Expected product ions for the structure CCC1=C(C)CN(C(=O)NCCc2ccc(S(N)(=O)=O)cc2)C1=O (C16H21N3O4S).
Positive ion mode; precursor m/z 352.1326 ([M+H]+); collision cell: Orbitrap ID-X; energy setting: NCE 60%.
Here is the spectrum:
55.0541:20[C4H7+] 79.0541:6[C6H7+] 81.0697:26[C6H9+] 83.0853:8[C6H11+] 97.0521:7[C5H7NO+] 98.0599:8[C5H8NO+] 103.0541:20[C8H7+] 108.0807:11[C7H10N+] 109.0646:24[C7H9O+] 126.0912:100[C7H12NO+] 131.0603:8[C8H7N2+] 170.0812:24
